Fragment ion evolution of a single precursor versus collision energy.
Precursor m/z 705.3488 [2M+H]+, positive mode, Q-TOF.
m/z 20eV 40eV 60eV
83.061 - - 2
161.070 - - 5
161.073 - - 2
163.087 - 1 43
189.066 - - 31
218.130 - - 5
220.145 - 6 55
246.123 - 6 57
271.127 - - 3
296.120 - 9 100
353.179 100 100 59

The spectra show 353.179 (C17H23F2N4O2+) as the strongest signal at low energy, with 296.120 (C14H16F2N3O2+) taking its place at high energy.
- For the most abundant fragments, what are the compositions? 353.179 C17H23F2N4O2+; 296.120 C14H16F2N3O2+; 189.066 C10H9N2O2+; 163.087 C9H11N2O+
- Which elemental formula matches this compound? C17H22F2N4O2
- Compound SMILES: Cn1ccnc1C1C(C(=O)NC2CC(F)(F)C2)CCC(=O)N1C1CC1
